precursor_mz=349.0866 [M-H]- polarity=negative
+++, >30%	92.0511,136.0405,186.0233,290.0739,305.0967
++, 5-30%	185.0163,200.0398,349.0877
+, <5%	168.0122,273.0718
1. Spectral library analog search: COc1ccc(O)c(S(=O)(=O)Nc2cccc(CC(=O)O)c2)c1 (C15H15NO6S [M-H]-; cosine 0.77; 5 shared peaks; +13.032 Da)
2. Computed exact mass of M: 350.0936
3. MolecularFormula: C16H18N2O5S
4. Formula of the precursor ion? C16H17N2O5S-
5. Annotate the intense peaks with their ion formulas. 305.0967 C15H17N2O3S-; 290.0739 C14H14N2O3S-; 136.0405 C7H6NO2-
6. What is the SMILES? O=S(=O)(NCCc1cccc(C(=O)O)n1)c1cc(C)ccc1OC
7. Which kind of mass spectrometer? Bruker timsTOF Pro 2
8. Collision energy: 20 eV
9. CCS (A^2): 179.6
